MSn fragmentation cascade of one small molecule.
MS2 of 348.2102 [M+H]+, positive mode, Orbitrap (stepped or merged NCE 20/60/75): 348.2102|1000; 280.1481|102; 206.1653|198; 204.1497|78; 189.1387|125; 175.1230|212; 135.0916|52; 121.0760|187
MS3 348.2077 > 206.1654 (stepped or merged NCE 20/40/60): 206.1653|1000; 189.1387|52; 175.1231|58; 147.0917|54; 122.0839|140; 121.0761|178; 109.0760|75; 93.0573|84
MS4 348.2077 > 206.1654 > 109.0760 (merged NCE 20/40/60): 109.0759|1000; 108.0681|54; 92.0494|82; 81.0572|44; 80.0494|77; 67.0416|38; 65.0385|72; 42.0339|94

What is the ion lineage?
C19H30N3OS+ -(C7H10OS)-> C12H20N3+ -(C6H11N)-> C6H9N2+
Elemental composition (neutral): C19H29N3OS
Annotated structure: C1CN(c2ccnc(C)c2)CCC1CNC(=O)CSC1CCCC1
